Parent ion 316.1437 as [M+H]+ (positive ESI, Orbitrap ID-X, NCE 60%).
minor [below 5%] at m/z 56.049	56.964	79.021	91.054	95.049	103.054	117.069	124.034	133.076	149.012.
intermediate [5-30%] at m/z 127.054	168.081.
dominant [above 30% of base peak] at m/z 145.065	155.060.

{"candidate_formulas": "C10H15F2N9O (-1.1 ppm), C20H17N3O (-2.3 ppm), C13H14FN9 (+2.6 ppm), C9H22FN5O4S (-3.9 ppm), C14H22ClN3O3 (+4.6 ppm); 17 CHNOPSFCl formulas within 5 ppm", "formula": "C20H17N3O", "groups": "nitrile; benzene ring; pyridine", "smiles": "c1ccc2ccc(C(C)=Nn3c(C)cc(C)c(C#N)c3=O)cc2c1"}
